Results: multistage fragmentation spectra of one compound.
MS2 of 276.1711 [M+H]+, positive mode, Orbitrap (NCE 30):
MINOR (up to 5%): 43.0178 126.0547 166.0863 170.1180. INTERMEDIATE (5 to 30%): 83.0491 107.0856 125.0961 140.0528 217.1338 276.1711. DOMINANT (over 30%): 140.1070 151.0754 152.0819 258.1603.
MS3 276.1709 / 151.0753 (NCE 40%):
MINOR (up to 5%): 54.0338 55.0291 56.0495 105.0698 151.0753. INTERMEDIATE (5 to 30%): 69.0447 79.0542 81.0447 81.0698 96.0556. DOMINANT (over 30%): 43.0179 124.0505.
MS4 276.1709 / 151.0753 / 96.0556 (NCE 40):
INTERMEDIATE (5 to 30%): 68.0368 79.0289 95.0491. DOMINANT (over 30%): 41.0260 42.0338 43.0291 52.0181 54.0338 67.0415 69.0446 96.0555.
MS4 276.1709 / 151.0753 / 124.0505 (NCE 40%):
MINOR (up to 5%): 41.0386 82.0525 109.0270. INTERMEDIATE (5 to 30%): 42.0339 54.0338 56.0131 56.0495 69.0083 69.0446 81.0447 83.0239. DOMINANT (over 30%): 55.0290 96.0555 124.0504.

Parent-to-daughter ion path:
C15H22N3O2+, minus C6H11N3 gives C9H11O2+
1. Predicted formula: C15H21N3O2
2. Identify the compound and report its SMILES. CCc1[nH]nc(NC(=O)c2cc(C(C)C)oc2C)c1C
